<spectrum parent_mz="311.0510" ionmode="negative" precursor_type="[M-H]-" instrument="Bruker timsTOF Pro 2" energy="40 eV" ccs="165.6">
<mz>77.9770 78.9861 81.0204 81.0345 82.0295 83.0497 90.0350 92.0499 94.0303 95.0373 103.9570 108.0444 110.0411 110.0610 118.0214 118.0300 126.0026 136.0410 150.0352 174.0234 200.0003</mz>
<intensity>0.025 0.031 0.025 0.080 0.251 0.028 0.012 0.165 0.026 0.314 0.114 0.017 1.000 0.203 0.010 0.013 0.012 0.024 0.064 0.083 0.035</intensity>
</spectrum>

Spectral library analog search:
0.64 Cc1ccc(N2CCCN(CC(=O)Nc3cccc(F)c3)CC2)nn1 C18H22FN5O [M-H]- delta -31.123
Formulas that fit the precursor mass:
C14H17O4PS (-0.8 ppm), C13H13FN2O4S (+0.9 ppm), C13H11ClF2N4O (-2.1 ppm), C8H17ClN6OS2 (-3.5 ppm); 78 CHNOPSFCl formulas within 10 ppm
Formula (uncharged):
C13H13FN2O4S
Formula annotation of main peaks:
110.0411 C6H5FN-; 95.0373 C5H5NO-; 82.0295 C4H4NO-
Notes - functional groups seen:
amide, sulfone, benzene ring, aryl fluoride
What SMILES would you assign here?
Cc1cc(CS(=O)(=O)CC(=O)Nc2ccccc2F)no1
